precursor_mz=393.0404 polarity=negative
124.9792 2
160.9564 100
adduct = [M-H]-
neutral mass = 394.0487
candidate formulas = C18H16Cl2N2O4 (-2.6 ppm), C11H12F2N6O6S (-7.7 ppm), C12H24ClO6PS2 (+9.2 ppm), C22H13Cl2FN2 (+9.4 ppm); 235 CHNOPSFCl formulas within 10 ppm
formula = C18H16Cl2N2O4
precursor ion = C18H15Cl2N2O4-
groups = carboxylic acid; amide; benzene ring; pyridine; aryl chloride
smiles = OC(=O)C1CCC(NC(=O)c2ccc(Oc3cccc(Cl)c3Cl)nc2)C1
instrument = Bruker timsTOF Pro 2
collision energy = 60 eV
ccs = 200.0
